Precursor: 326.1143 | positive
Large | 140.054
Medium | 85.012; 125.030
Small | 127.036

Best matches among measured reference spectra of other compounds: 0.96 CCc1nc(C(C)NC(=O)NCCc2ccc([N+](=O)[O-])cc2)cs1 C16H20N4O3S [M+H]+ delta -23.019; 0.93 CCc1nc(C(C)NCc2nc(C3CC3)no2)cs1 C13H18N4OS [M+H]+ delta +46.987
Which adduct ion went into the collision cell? [M+H]+
Which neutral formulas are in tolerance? C14H16FN3O5 (-1.2 ppm), C15H17F2N3OS (+3.0 ppm), C10H20N3O7P (+9.6 ppm); 56 CHNOPSFCl formulas within 10 ppm
Formula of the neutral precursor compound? C15H17F2N3OS
Precursor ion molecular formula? C15H18F2N3OS+
Top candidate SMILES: c1(CNC(=O)NC(C)c2csc(CC)n2)cc(F)cc(F)c1
MS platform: Bruker timsTOF Pro 2
Energy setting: 40 eV
Collision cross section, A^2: 173.0
